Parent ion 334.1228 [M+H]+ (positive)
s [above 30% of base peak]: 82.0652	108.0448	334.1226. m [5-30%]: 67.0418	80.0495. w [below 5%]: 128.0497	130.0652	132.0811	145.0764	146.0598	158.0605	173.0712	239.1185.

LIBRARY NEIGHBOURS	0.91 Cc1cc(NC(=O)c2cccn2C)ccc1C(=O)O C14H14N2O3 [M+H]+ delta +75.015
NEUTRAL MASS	333.1147
FORMULA	C16H19N3O3S
PRECURSOR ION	C16H20N3O3S+
FRAGMENTS	108.0448 C6H6NO+, 82.0652 C5H8N+, 80.0495 C5H6N+
SMILES	c1ccn(C)c1C(=O)Nc1cccc2c1CCN(S(C)(=O)=O)C2
INSTRUMENT	Bruker timsTOF Pro 2
COLLISION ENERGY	20/40/60 eV combined
CCS	172.8
